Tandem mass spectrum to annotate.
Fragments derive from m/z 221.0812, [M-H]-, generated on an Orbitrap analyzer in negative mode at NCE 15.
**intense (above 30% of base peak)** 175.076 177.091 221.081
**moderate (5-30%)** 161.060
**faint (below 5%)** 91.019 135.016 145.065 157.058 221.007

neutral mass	222.0892
fragments	177.091 C11H13O2-; 175.076 C11H11O2-; 161.060 C10H9O2-; 145.065 C10H9O-
formula	C12H14O4
groups	carboxylic acid, phenol, benzene ring
smiles	O=C(O)C1(c2ccc(O)cc2)CCOCC1
